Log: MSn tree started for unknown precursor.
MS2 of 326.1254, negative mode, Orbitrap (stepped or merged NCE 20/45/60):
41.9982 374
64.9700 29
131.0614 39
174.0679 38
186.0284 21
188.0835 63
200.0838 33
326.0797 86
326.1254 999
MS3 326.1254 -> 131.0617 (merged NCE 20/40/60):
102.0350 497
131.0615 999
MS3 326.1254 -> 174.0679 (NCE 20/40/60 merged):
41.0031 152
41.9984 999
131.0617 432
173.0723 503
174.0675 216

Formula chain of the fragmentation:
C16H16N5O3- -(C8H9N3O3)-> C8H7N2-
C16H16N5O3- -(C7H8N2O2)-> C9H8N3O-
Precursor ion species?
[M-H]-
Empirical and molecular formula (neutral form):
C16H17N5O3
Best-matching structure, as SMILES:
CN1C(=O)NC2(CCN(C(=O)c3ccc4c(c3)ncn4C)C2)C1=O
